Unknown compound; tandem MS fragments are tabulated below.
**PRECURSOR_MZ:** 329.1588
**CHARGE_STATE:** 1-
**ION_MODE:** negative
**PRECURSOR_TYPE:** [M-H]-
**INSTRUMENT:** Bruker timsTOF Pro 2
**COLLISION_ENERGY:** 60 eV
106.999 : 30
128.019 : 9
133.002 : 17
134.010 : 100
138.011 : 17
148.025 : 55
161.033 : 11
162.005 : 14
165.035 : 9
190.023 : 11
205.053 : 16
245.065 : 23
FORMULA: C15H21F3N4O
SMILES: O=C(c1nc[nH]c1C(F)(F)F)N1CCN(C2CCCCC2)CC1
